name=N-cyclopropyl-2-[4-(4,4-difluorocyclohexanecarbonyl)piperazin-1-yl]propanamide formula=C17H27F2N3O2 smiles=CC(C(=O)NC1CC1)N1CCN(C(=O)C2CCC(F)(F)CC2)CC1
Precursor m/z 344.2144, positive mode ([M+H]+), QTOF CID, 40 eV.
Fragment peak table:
<Mz>259.1627 239.1565 216.1205 196.1140 190.1044 170.0981 119.0675 113.1082 99.0612</Mz>
<relInt>100 28 24 3 2 4 9 51 18</relInt>
<assignment>"C13H21F2N2O+" "" "C11H16F2NO+" "" "C9H14F2NO+" "C9H13FNO+" "C6H9F2+" "C6H13N2+" "C6H8F+"</assignment>
